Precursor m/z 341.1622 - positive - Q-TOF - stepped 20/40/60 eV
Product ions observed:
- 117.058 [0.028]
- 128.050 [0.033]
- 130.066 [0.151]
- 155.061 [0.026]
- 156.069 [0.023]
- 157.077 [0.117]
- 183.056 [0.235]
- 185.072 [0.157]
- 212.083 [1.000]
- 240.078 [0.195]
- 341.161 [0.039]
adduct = [M+H]+
neutral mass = 340.1535
precursor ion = C18H21N4O3+
fragments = 240.078 C13H10N3O2+; 212.083 C12H10N3O+; 183.056 C11H7N2O+
formula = C18H20N4O3
rdbe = 11
groups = amide, lactam, methoxy, benzene ring, pyrazole
smiles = c12c(cnn1-c1ccccc1)C(=O)N(CC(=O)N1CCC1COC)C2
